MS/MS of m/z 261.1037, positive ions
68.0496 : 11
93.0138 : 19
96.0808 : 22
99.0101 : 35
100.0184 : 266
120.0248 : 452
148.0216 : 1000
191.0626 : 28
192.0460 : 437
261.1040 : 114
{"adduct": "[M+H]+", "formula": "C14H13FN2O2", "groups": "amide; nitrile; benzene ring; morpholine; aryl fluoride", "smiles": "N#Cc1cc(C(=O)N2CCOCC23CC3)ccc1F", "instrument": "Bruker timsTOF Pro 2", "collision_energy": "20/40/60 eV combined", "ccs": "158.7"}
